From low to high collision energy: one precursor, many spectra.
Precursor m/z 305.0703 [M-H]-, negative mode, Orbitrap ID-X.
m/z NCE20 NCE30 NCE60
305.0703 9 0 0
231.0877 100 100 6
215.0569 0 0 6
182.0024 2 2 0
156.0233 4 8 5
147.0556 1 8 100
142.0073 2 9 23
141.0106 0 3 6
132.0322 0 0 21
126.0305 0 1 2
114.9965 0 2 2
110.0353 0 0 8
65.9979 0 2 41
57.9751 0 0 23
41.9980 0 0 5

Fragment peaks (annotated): 142.0073 C4H4N3OS-, 57.9751 CNS-. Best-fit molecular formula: C13H14N4O3S. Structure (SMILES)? COc1cccc(NC(=O)CSc2nc(=O)cc(N)[nH]2)c1.
